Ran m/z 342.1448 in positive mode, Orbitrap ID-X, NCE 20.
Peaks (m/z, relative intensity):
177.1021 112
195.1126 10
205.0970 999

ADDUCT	[M+H]+
NEUTRAL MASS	341.1376
FORMULA	C18H19N3O4
SMILES	O=c1cc2c(nn1CC(=O)Nc1ccc3c(c1)OCO3)CCC(C)C2
